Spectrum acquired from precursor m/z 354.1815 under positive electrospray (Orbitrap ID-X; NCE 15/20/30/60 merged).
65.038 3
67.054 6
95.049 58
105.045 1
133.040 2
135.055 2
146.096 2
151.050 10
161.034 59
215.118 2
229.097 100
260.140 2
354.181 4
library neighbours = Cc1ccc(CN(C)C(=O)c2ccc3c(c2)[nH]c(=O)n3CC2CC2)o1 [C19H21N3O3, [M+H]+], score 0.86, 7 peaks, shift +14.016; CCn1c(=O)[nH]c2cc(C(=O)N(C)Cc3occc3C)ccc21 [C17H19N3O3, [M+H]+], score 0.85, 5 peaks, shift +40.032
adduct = [M+H]+
neutral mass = 353.1739
formula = C20H23N3O3
smiles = Cc1ccoc1CN(C)C(=O)c1ccc2c(c1)[nH]c(=O)n2C1CCCC1
